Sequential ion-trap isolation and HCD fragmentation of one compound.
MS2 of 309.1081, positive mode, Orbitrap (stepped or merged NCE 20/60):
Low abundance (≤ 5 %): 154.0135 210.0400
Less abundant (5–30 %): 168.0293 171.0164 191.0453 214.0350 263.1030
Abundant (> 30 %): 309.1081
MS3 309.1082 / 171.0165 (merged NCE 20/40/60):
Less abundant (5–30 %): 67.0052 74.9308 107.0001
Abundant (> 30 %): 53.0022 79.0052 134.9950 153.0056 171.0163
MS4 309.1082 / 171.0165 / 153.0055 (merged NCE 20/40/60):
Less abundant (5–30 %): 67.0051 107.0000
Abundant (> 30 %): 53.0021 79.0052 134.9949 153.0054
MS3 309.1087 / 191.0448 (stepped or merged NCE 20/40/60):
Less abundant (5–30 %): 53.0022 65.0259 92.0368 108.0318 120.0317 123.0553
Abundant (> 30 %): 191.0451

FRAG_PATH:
C14H17N2O6+, minus C5H10O3 gives C9H7N2O3+
Q: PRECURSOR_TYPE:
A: [M+H]+
Q: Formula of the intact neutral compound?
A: C14H16N2O6
Q: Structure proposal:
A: COc1c2n(cc(C(=O)O)c1=O)CC1OCCC(C)N1C2=O
